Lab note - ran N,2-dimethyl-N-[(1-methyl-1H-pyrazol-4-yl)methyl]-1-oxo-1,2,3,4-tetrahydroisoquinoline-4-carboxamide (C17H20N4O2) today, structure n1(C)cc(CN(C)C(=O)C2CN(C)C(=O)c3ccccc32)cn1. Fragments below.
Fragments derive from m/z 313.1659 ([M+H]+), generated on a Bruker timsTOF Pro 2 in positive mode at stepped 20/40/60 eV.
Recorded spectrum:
strong (>30%): 95.0607
medium (5-30%): 211.0886 270.1233
weak (<5%): 229.0982
CCS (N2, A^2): 244.9
